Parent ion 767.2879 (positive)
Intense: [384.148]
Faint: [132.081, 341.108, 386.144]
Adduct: [2M+H]+
Neutral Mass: 383.1401
Formula: C21H22ClN3O2
Fragments: 384.148 C21H23ClN3O2+
Groups: amide, lactam, tertiary amine, benzene ring, piperazine, aryl chloride
Name: 3-[4-(3-chlorobenzoyl)piperazin-1-yl]-2,3,4,5-tetrahydro-1H-1-benzazepin-2-one
Smiles: c12ccccc1NC(=O)C(N1CCN(C(=O)c3cccc(Cl)c3)CC1)CC2
Instrument: Bruker timsTOF Pro 2
Collision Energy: 40 eV
Ccs: 282.0
